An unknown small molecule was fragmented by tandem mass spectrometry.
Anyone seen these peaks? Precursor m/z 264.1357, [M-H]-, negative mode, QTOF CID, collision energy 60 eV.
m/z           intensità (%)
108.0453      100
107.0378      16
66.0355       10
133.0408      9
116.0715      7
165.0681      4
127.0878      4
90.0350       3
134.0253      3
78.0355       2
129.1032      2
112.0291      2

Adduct [M-H]- -> M = 264.1357 + 1.0073 = 265.1430 Da
A 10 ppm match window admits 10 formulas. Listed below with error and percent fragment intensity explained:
C13H19N3O3 +1.3 ppm, 100%
C7H20N7O2P +5.2 ppm, 91%
C11H16FN7 -8.1 ppm, 78%
Fragment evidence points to C13H19N3O3; deviation +1.3 ppm, 6 rings plus double bonds.
Interpretation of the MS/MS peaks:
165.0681 C8H9N2O2-, loss of C5H9NO
133.0408 C7H5N2O-, loss of C6H13NO2
127.0878 C6H11N2O-, loss of C7H7NO2
108.0453 C6H6NO-, loss of C7H12N2O2
107.0378 C6H5NO-, loss of C7H13N2O2
66.0355 C4H4N-, loss of C9H14N2O3
Cleavage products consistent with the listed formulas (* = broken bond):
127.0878 *N(CCC)CC(=O)NC
108.0453 *c1ccc(C)[nH]c1=O
107.0378 *c1ccc(C)[nH]c1=O
Taken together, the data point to CCCN(CC(=O)NC)C(=O)c1ccc(C)[nH]c1=O (C13H19N3O3).
